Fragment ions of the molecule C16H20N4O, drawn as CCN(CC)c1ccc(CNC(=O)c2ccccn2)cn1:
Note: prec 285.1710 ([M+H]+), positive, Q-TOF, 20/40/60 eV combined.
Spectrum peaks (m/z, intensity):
strong (>30%): 135.092 [C8H11N2+] 163.124 [C10H15N2+] 285.172 [C16H21N4O+]
medium (5-30%): 78.034 [C5H4N+] 80.050 [C5H6N+] 94.065 [C6H8N+] 95.061 [C5H7N2+] 107.061 [C6H7N2+] 122.072 148.099 [C9H12N2+] 150.067 150.103 [C8H12N3+] 162.067 178.098 [C9H12N3O+] 206.130 [C11H16N3O+]
weak (<5%): 151.123 [C9H15N2+]
Collision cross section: 173.0
